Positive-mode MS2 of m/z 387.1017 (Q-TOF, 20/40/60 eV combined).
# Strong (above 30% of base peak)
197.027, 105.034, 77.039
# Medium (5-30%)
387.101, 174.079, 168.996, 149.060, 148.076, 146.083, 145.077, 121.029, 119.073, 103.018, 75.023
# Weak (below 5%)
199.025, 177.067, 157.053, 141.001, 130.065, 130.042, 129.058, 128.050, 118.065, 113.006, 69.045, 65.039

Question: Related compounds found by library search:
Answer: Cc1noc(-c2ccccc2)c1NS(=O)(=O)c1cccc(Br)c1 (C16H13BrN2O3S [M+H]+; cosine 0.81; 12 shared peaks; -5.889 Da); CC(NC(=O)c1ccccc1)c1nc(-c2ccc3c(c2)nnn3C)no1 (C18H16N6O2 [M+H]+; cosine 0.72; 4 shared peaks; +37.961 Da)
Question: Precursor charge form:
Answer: [M+H]+
Question: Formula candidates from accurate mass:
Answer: C19H15F5O3 (+0.7 ppm), C19H18N2O5S (+2.0 ppm), C10H17F3N8OS2 (+6.6 ppm), C21H20FO2PS (+10.0 ppm); 179 CHNOPSFCl formulas within 10 ppm
Question: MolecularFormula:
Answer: C19H18N2O5S
Question: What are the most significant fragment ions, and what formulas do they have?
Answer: 197.027 C9H9O3S+, 174.079 C10H10N2O+, 168.996 C7H5O3S+, 145.077 C9H9N2+, 121.029 C7H5O2+, 105.034 C7H5O+, 103.018 C7H3O+, 77.039 C6H5+
Question: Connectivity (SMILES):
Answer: CCOC(=O)c1ccc(S(=O)(=O)Nc2c(C)noc2-c2ccccc2)cc1
Question: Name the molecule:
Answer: ethyl 4-[(3-methyl-5-phenyl-1,2-oxazol-4-yl)sulfamoyl]benzoate
